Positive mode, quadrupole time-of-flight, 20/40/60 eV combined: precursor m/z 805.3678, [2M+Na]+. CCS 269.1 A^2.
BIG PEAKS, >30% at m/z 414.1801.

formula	C23H25N3O3
